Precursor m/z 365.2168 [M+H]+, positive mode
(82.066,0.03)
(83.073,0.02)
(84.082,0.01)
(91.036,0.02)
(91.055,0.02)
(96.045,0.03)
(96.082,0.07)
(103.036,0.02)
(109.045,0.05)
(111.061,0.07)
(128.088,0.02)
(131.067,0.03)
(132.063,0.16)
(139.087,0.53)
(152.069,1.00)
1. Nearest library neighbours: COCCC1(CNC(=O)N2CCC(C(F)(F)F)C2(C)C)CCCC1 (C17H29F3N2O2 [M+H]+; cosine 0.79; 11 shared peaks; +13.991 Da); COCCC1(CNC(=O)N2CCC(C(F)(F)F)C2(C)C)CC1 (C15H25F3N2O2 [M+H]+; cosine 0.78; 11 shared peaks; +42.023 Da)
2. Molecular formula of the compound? C16H27F3N4O2
3. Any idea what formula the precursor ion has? C16H28F3N4O2+
4. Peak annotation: 152.069 C6H9F3N+, 132.063 C6H8F2N+, 111.061 C7H8F+, 96.082 C6H10N+
5. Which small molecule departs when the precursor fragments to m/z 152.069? C10H19N3O2
6. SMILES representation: FC(F)(F)C1CCN(C(=O)NC2CCN(CC(=O)NC)CC2)C1(C)C
7. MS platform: Bruker timsTOF Pro 2
8. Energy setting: 60 eV
9. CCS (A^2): 182.4
